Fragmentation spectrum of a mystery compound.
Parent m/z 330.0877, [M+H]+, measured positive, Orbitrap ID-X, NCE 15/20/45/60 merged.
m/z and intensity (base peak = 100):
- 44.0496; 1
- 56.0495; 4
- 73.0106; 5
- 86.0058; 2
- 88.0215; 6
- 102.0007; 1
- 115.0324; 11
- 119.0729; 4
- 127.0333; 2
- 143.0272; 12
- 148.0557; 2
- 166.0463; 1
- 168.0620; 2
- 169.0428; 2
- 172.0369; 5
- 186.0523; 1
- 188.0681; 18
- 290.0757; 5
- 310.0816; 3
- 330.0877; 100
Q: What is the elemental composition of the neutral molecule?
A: C14H14F3N3OS
Q: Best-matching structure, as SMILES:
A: O=C1CSC(N2CCN(c3cccc(C(F)(F)F)c3)CC2)=N1
